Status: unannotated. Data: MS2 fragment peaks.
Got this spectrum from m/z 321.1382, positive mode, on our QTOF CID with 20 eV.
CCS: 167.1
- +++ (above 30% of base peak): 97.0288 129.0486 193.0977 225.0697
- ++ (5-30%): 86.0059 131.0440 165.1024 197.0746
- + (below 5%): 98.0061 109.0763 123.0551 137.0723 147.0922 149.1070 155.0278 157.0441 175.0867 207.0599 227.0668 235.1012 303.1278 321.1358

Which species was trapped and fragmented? [M+H]+
Computed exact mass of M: 320.1307
Formula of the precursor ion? C15H21N4O2S+
Which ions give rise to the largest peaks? 225.0697 C10H13N2O2S+; 197.0746 C9H13N2OS+; 193.0977 C10H13N2O2+; 165.1024 C9H13N2O+; 155.0278 C6H7N2OS+; 129.0486 C5H9N2S+; 97.0288 C5H5O2+; 86.0059 C3H4NS+
Give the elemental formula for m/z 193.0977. C10H13N2O2+
Molecular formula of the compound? C15H20N4O2S
Unsaturation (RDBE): 8
What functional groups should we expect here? amide, pyrazole, thiazole
Give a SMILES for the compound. CCn1cc(C2OCCC2C(=O)N(C)Cc2nccs2)cn1
